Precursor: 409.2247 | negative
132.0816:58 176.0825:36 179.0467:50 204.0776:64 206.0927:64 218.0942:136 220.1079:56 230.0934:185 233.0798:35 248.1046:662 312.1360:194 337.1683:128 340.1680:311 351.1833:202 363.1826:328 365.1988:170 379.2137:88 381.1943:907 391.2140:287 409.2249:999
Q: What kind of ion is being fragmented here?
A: [M-H]-
Q: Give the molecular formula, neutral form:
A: C23H30N4O3
Q: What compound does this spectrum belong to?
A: 3-[4-methyl-2-(morpholin-4-yl)-6-oxo-1,6-dihydropyrimidin-5-yl]-N-[(1-phenylcyclobutyl)methyl]propanamide
Q: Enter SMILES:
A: Cc1nc(N2CCOCC2)[nH]c(=O)c1CCC(=O)NCC1(c2ccccc2)CCC1
Q: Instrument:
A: Bruker timsTOF Pro 2
Q: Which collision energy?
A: 40 eV
Q: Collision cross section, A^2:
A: 203.1
